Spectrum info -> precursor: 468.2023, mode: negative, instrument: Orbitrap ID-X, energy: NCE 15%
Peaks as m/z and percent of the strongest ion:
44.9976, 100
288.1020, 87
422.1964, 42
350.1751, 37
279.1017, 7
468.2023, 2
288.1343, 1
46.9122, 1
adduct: [M+HCOO]-
formula: C25H29NO5
smiles: COCCCNC(=O)C(C)Oc1cc(C)cc2oc(=O)c(Cc3ccccc3)c(C)c12
name: 2-[(3-benzyl-4,7-dimethyl-2-oxo-2H-chromen-5-yl)oxy]-N-(3-methoxypropyl)propanamide
